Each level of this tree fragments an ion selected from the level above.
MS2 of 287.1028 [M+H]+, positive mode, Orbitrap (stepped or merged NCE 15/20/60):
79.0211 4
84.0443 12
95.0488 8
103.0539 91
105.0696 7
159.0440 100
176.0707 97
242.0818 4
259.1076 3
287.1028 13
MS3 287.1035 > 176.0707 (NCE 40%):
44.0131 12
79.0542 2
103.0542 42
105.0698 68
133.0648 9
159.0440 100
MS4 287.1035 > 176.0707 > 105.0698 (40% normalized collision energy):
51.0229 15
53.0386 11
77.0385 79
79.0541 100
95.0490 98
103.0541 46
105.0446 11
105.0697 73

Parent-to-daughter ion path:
C15H15N2O4+ -(C5H5NO2)-> C10H10NO2+ -(C2HNO2)-> C8H9+
FORMULA: C15H14N2O4
SMILES: Cc1ccc2oc(C(=O)NC3CCC(=O)NC3=O)cc2c1
